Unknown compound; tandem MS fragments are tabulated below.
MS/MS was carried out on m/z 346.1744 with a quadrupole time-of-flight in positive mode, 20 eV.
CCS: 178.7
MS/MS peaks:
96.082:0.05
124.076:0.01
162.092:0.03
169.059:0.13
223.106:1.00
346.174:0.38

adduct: [M+H]+
neutral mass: 345.1664
precursor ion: C16H23F3N3O2+
formula: C16H22F3N3O2
rdbe: 6
groups: amide, methoxy, tertiary amine, aniline nitrogen, benzene ring, piperidine, trifluoromethyl
smiles: COc1cccc(NC2CCN(CC(=O)NCC(F)(F)F)CC2)c1
name: 2-{4-[(3-methoxyphenyl)amino]piperidin-1-yl}-N-(2,2,2-trifluoroethyl)acetamide
